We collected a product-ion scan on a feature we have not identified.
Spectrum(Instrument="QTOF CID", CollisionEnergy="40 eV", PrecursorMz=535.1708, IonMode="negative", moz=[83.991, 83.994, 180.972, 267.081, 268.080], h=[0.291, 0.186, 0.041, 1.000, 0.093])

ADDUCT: [2M-H]-
NEUTRAL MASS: 268.0882
PRECURSOR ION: C24H31N4O6S2-
FRAGMENTS: 267.081 C12H15N2O3S-, 83.991 C3H2NS-
FORMULA: C12H16N2O3S
RDBE: 6
GROUPS: carboxylic acid, amide, thiazole
SMILES: CCC(C)(NC(=O)C1CC1C(=O)O)c1nccs1
